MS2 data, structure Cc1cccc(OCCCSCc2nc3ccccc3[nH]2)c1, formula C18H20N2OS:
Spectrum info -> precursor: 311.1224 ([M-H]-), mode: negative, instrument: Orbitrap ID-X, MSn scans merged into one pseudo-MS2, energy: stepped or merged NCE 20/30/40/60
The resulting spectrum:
73.0117/0.07 [C3H5S-], 92.0268/0.17 [C6H4O-], 106.0426/0.07 [C7H6O-], 107.0501/1.00 [C7H7O-], 131.0614/0.26 [C8H7N2-], 169.0770/0.08, 203.0645/0.06 [C11H11N2S-], 311.1225/0.06 [C18H19N2OS-]
